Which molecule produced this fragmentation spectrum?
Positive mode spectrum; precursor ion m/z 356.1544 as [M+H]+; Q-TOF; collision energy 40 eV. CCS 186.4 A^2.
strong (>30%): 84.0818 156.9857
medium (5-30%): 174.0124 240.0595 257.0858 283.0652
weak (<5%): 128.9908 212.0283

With [M+H]+ as the ion type, we get M = 356.1544 - 1.0073 = 355.1471.
Formula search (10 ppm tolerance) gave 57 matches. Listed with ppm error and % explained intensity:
C12H20F3N5O4 +1.1 ppm, 100%
C17H23ClFN3O2 +2.4 ppm, 100%
C19H22N3O2P +6.1 ppm, 100%
Fragment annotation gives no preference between C17H23ClFN3O2 and C12H20F3N5O4; C17H23ClFN3O2 is the formula (+2.4 ppm, RDBE 7).
How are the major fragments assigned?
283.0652 C13H13ClFN2O2+, loss of C4H11N
257.0858 C12H15ClFN2O+, loss of C5H9NO
174.0124 C7H6ClFNO+, loss of C10H18N2O
156.9857 C7H3ClFO+, loss of C10H21N3O
84.0818 C5H10N+, loss of C12H14ClFN2O2; tetrahydropyridinium (piperidine type)
Parts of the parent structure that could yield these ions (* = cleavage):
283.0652 *C(=O)N1CCC(NC(=O)c2ccc(F)c(Cl)c2)CC1
257.0858 *N1CCC(NC(=O)c2ccc(F)c(Cl)c2)CC1
174.0124 *NC(=O)c1ccc(F)c(Cl)c1
156.9857 *C(=O)c1ccc(F)c(Cl)c1
The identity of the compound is CC(C)(C)NC(=O)N1CCC(NC(=O)c2ccc(F)c(Cl)c2)CC1, formula C17H23ClFN3O2.
